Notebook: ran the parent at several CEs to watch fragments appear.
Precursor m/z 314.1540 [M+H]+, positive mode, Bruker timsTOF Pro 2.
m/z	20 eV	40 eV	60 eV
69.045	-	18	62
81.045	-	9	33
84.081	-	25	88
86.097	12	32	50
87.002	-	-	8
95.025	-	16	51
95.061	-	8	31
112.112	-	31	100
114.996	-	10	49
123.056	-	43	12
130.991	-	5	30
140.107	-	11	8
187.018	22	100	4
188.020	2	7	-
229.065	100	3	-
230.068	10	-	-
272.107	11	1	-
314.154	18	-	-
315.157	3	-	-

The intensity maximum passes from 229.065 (C9H13N2O3S+) at low energy to 112.112 (C7H14N+) at high energy.
- So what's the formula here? C14H23N3O3S
- Structure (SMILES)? CC(C)n1ccnc1S(=O)(=O)C(C)C(=O)N1CCCCC1
